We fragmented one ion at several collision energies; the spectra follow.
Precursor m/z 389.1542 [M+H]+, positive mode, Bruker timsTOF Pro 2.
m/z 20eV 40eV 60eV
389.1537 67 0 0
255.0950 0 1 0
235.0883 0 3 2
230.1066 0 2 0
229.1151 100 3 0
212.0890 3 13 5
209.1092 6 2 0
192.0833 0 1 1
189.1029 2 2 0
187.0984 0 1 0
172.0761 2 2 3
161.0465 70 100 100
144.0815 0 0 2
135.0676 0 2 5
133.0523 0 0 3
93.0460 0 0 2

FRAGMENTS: 229.1151 C11H15F2N2O+; 212.0890 C11H12F2NO+
FORMULA: C18H18F2N6O2
SMILES: O=C(Nc1nc2ccccn2n1)NC1CCN(c2ccccc2OC(F)F)C1
